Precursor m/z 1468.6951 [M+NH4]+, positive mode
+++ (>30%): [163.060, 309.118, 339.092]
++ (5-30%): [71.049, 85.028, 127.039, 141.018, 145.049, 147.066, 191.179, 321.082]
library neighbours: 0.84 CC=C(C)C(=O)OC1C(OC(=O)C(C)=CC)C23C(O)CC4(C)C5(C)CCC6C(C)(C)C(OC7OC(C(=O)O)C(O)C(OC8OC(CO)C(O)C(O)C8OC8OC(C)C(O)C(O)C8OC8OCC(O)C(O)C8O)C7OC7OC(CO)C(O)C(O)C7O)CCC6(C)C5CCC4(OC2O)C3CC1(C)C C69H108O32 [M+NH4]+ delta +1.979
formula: C68H106O33
class: Prenol lipids / Terpene glycosides
smiles: CC=C(C)C(=O)OC1C(OC(C)=O)C23C(O)OC4(CCC5C6(C)CCC(OC7OC(C(=O)O)C(O)C(OC8OC(CO)C(O)C(O)C8OC8OC(C)C(O)C(O)C8OC8OCC(O)C(O)C8O)C7OC7OC(CO)C(O)C(O)C7O)C(C)(C)C6CCC5(C)C4(C)CC2OC(C)=O)C3CC1(C)C
instrument: Orbitrap ID-X, MSn scans merged into one pseudo-MS2
collision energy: stepped or merged NCE 15/20/40/60
